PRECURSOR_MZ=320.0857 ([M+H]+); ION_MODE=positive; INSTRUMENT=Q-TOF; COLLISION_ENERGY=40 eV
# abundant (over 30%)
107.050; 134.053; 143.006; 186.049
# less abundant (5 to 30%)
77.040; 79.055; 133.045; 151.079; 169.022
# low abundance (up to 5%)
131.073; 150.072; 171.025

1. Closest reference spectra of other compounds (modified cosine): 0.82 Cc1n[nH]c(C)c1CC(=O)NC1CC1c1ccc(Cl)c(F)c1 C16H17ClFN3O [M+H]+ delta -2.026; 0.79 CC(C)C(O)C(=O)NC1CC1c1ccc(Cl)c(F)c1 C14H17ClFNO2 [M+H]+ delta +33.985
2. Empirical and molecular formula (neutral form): C17H15ClFNO2
3. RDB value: 10
4. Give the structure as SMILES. O=C(Cc1ccccc1O)NC1CC1c1ccc(Cl)c(F)c1
